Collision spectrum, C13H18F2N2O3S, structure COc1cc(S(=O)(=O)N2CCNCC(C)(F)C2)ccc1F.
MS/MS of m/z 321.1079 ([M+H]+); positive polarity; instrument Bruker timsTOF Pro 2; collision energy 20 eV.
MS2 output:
s, above 30% of base peak: 301.102
m, 5-30%: 112.100,321.108
w, below 5%: 111.092,232.044
Ion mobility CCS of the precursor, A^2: 170.4
